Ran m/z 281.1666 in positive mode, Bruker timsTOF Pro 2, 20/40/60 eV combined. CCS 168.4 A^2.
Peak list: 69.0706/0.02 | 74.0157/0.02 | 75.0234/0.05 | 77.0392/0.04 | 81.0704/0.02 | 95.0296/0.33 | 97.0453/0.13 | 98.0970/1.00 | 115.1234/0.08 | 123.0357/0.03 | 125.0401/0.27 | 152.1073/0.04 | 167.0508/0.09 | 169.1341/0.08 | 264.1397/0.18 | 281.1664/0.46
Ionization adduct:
[M+H]+
m/z 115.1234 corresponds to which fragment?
C6H15N2+
Losses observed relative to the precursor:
H3N (ammonia) to 264.1397
So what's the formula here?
C15H21FN2O2
How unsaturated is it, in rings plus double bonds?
6
Which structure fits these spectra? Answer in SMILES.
CC1CC(N)CCN1C(=O)CCOc1ccc(F)cc1
